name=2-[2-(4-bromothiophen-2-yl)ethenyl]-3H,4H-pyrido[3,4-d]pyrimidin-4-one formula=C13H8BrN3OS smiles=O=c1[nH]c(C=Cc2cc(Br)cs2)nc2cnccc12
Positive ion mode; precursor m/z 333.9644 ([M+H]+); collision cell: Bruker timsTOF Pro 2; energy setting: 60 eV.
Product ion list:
| m/z | rel. int. | ion |
|---|---|---|
| 78.0338 | 999 |  |
| 108.0034 | 240 | C6H4S+ |
| 121.0410 | 143 |  |
| 140.0491 | 93 |  |
| 146.0363 | 157 | C7H4N3O+ |
| 167.0617 | 208 |  |
| 182.0722 | 130 |  |
| 183.0795 | 149 |  |
| 193.0638 | 135 |  |
| 194.0720 | 326 |  |
| 199.0329 | 227 |  |
| 210.0685 | 159 |  |
| 211.0712 | 93 |  |
| 222.0660 | 845 |  |
| 226.0419 | 259 | C12H8N3S+ |
| 254.0372 | 506 | C13H8N3OS+ |
